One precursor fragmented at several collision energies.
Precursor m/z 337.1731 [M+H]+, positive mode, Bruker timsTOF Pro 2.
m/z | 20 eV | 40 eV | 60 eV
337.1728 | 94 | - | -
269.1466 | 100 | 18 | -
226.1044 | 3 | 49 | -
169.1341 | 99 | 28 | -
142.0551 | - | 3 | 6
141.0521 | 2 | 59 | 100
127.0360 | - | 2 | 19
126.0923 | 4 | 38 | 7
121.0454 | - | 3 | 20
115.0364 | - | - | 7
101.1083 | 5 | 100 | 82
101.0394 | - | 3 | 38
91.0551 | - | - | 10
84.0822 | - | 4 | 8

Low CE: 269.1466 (C14H19F2N2O+) most intense. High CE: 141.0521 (C8H7F2+) most intense.
{"formula": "C18H22F2N2O2", "smiles": "O=C(CCc1cccc(F)c1F)N1CCCN(C(=O)C2CC2)CC1", "name": "1-(4-cyclopropanecarbonyl-1,4-diazepan-1-yl)-3-(2,3-difluorophenyl)propan-1-one"}
